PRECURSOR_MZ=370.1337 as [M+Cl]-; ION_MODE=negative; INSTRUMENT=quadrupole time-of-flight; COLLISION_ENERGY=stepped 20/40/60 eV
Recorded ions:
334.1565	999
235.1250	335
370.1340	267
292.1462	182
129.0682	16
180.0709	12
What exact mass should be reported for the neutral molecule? 335.1645. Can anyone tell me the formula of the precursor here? C17H22ClFN3O3-. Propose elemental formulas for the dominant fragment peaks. 334.1565 C17H21FN3O3-, 292.1462 C15H19FN3O2-, 235.1250 C13H16FN2O-. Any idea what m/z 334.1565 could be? C17H21FN3O3-. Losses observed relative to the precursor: ClH (hydrogen chloride) to 334.1565. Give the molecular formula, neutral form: C17H22FN3O3. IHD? 8. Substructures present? amide, benzene ring, aryl fluoride. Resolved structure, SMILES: CC(=O)NCC(=O)NCC(=O)NC(c1ccc(F)cc1)C1CCC1.
